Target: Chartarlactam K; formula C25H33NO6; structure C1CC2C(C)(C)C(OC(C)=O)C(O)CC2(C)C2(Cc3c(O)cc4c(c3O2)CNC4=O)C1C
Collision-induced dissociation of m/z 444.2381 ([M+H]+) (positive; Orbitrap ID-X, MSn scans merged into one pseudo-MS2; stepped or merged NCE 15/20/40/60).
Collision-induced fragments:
strong (>30%): 178.050 230.081 366.206 384.217
medium (5-30%): 81.070 95.086 107.086 121.101 149.133 187.076 216.066 444.238
